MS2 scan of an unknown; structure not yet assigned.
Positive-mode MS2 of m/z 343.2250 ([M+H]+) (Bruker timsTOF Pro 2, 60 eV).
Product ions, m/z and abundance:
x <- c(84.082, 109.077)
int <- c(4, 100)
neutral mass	342.2168
fragments	109.077 C6H9N2+, 84.082 C5H10N+
formula	C18H26N6O
smiles	c1(CCC(=O)N2CCCC2Cn2cc(C3CC3)nn2)cnn(C)c1C
